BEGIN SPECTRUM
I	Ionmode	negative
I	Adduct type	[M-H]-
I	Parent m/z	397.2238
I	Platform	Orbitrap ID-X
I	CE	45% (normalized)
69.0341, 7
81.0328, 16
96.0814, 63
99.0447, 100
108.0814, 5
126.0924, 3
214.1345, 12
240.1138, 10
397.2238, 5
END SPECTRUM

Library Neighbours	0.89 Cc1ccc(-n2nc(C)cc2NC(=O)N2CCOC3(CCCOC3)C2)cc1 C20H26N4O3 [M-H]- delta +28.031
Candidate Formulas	C22H30N4O3 (-1.8 ppm), C15H27FN10O2 (+2.1 ppm), C15H35N4O6P (+4.2 ppm), C18H26N10O (+4.9 ppm); 31 CHNOPSFCl formulas within 5 ppm
Formula	C22H30N4O3
Fragments	240.1138 C14H14N3O-; 214.1345 C13H16N3-; 99.0447 C5H7O2-; 96.0814 C6H10N-; 81.0328 C3H3N3-
Rdbe	10
Groups	urea; benzene ring; morpholine; pyrazole
Smiles	CC(C)c1ccc(Cn2nccc2NC(=O)N2CCOC3(CCCOC3)C2)cc1
